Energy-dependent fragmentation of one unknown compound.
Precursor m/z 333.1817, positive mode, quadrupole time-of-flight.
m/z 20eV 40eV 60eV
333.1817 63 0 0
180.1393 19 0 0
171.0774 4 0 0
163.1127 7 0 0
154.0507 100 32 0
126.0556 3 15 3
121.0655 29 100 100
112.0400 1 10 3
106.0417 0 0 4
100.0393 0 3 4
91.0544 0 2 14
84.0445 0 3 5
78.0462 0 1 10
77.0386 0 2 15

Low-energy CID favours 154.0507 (C7H8NO3+), whereas high-energy CID favours 121.0655 (C8H9O+).
Determine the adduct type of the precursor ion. [M+H]+
For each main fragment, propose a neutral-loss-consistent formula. 180.1393 C11H18NO+; 154.0507 C7H8NO3+; 126.0556 C6H8NO2+; 121.0655 C8H9O+; 91.0544 C7H7+; 77.0386 C6H5+
Composition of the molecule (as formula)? C18H24N2O4
What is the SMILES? C1(=O)CCC(=O)N1CCC(=O)NC(C)CCc1ccc(OC)cc1
